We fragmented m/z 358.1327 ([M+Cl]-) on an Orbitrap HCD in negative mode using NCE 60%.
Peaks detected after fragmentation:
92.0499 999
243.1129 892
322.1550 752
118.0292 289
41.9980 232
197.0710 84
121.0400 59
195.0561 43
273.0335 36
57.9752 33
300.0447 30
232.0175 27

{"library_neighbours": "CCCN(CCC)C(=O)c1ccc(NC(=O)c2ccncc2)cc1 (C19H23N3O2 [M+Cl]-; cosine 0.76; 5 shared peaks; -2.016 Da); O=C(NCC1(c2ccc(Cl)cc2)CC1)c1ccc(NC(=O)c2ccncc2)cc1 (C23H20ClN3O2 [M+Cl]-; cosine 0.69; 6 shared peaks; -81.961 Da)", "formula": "C19H21N3O2", "neutral_losses": "ClH (hydrogen chloride) to 322.1550", "groups": "amide; benzene ring; pyridine", "smiles": "O=C(Nc1cccc(C(=O)NC2CCCCC2)c1)c1cccnc1"}
